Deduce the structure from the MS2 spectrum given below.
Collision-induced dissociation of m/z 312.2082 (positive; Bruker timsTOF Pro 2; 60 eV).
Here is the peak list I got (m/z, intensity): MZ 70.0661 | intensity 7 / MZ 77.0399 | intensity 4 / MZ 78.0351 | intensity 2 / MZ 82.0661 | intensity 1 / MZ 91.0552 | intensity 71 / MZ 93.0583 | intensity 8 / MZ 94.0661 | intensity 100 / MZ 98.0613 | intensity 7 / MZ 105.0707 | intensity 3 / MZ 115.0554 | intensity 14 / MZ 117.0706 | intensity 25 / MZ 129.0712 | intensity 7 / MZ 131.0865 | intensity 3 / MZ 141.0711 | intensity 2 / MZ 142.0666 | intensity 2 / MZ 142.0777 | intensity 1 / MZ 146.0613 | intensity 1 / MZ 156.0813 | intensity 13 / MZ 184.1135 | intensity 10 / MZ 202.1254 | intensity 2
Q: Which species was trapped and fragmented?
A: [M+H]+
Q: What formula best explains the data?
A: C19H25N3O
Q: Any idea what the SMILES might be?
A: Cn1cccc1CNC(=O)N1CCCC1CCc1ccccc1
